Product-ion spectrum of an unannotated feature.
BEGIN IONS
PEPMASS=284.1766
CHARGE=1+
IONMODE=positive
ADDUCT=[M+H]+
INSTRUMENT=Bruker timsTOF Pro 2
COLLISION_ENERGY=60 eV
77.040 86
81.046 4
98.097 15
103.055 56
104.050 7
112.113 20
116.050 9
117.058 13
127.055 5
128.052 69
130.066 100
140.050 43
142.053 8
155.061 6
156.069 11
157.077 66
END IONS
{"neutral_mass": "283.1685", "precursor_ion": "C17H22N3O+", "fragments": "157.077 C10H9N2+, 156.069 C10H8N2+, 142.053 C9H6N2+, 140.050 C10H6N+, 112.113 C7H14N+, 104.050 C7H6N+, 98.097 C6H12N+, 77.040 C6H5+", "diagnostic_ions": "77.040 = phenyl", "formula": "C17H21N3O", "rdbe": "9", "groups": "amide; benzene ring; piperidine; pyrazole", "smiles": "CC1CCN(C(=O)Cn2ccc(-c3ccccc3)n2)CC1"}
